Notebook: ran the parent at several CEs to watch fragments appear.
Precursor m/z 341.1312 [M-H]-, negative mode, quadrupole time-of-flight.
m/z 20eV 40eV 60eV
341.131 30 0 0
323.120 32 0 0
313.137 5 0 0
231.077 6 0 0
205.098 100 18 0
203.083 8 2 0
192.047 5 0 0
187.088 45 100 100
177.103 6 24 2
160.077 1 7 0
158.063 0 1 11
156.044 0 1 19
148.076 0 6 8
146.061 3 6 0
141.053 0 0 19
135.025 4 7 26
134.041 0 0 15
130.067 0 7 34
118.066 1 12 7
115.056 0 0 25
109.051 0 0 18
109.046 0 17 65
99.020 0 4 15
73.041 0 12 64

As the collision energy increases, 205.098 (C11H13N2O2-) gives way to 187.088 (C11H11N2O-) as the dominant ion.
Q: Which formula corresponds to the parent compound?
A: C19H19FN2O3
Q: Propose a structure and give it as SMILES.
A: O=C(Cc1cccc(F)c1)NCC(=O)NC1c2ccccc2CC1O
